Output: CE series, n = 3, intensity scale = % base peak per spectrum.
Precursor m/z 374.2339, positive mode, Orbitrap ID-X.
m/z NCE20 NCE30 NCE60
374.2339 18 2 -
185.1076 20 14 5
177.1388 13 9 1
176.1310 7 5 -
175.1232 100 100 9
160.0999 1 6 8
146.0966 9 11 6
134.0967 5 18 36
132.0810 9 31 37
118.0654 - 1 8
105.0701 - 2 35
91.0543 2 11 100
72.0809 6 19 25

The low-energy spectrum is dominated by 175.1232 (C11H15N2+), the high-energy spectrum by 91.0543 (C7H7+).
Adduct	[M+H]+
Formula	C23H27N5
Class	Organoheterocyclic compounds > Azoles > Pyrazoles
Smiles	Cc1nn(-c2ccccc2)c(C)c1C=NN1CCN(Cc2ccccc2)CC1
Name	SANT-1
